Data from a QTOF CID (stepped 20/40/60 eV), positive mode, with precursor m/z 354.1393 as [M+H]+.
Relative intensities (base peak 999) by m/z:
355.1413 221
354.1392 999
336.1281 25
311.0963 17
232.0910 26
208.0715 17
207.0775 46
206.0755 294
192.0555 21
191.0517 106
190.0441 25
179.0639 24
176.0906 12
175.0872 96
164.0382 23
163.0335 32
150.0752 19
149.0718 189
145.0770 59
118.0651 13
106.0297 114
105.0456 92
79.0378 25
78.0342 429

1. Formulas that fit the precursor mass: C18H19N5OS (+2.8 ppm), C17H18F3N3O2 (-8.7 ppm), C11H24N5O4PS (+9.5 ppm); 68 CHNOPSFCl formulas within 10 ppm
2. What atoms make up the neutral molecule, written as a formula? C18H19N5OS
3. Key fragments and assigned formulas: 206.0755 C10H12N3S+, 149.0718 C8H9N2O+, 78.0342 C5H4N+
4. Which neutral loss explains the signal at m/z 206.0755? C8H8N2O
5. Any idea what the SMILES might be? n1cnc(N2CCN(C(=O)c3ccccn3)CC2)c2cc(CC)sc12
